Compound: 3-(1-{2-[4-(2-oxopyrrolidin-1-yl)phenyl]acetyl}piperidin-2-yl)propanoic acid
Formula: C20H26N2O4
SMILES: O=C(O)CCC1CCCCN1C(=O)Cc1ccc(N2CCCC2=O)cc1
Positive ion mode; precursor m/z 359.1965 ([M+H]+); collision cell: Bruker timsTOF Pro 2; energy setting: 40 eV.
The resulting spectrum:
High (over 30%): 140.1079 [C8H14NO+]	174.0920 [C11H12NO+]
Mid (5 to 30%): 158.1182 [C8H16NO2+]	202.0870 [C12H12NO2+]
Low (up to 5%): 106.0664 [C7H8N+]	122.0973 [C8H12N+]	123.0812 [C8H11O+]	131.0867 [C10H11+]
